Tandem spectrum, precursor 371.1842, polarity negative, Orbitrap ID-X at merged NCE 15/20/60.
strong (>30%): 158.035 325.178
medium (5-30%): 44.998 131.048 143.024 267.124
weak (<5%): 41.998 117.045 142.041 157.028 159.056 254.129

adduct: [M+HCOO]-
formula: C17H22N6O
fragments: 325.178 C17H21N6O-; 41.998 CNO-
smiles: CCn1nnnc1-c1cccc(NC(=O)N2CCC(C3CC3)C2)c1
